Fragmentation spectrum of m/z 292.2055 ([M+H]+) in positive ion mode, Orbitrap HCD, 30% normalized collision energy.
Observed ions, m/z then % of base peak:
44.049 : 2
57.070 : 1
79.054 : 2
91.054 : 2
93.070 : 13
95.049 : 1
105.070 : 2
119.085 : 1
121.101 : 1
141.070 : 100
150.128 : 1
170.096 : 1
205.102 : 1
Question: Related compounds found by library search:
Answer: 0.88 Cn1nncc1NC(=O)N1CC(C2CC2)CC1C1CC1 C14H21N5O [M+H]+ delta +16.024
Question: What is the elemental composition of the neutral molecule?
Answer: C21H25N
Question: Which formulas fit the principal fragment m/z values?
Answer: 141.070 C11H9+; 93.070 C7H9+
Question: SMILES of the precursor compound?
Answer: CN(CC=CC#CC(C)(C)C)Cc1cccc2ccccc12
Question: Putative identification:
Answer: terbinafine
